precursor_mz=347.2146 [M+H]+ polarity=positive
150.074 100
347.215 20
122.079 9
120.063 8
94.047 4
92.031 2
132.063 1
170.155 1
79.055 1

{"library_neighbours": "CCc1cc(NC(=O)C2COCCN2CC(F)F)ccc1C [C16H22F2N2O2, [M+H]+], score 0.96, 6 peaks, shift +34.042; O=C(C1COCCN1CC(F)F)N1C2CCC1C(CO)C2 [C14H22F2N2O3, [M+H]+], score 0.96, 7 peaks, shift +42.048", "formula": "C17H28F2N2O3", "smiles": "CCOC1CC(NC(=O)C2COCCN2CC(F)F)C12CCCC2", "name": "4-(2,2-difluoroethyl)-N-{3-ethoxyspiro[3.4]octan-1-yl}morpholine-3-carboxamide", "instrument": "Bruker timsTOF Pro 2", "collision_energy": "stepped 20/40/60 eV", "ccs": "185.6"}
